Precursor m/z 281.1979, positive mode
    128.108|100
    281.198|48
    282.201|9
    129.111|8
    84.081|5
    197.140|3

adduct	[M+H]+
neutral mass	280.1899
formula	C14H24N4O2
rdbe	5
groups	amide; tertiary amine; pyrazole
smiles	Cc1nn(C)c(C)c1NC(=O)CN(C)CC1CCCO1
instrument	Bruker timsTOF Pro 2
collision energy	20 eV
ccs	169.6
